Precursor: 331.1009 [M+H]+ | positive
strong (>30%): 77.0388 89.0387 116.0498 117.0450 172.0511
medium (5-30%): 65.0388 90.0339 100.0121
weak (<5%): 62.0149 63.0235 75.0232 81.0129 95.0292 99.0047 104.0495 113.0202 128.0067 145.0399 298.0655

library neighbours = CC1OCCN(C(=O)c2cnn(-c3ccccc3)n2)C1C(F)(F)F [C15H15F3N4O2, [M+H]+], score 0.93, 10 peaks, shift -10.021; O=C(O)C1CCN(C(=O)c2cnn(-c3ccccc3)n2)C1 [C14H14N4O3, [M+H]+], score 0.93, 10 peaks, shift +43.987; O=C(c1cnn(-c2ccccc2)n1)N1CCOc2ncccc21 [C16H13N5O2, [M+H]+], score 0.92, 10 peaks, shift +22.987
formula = C16H12F2N4O2
rdbe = 12
smiles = COc1c(F)cc(NC(=O)c2cnn(-c3ccccc3)n2)cc1F
name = N-(3,5-difluoro-4-methoxyphenyl)-2-phenyl-2H-1,2,3-triazole-4-carboxamide
instrument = Bruker timsTOF Pro 2
collision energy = 60 eV
ccs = 177.5
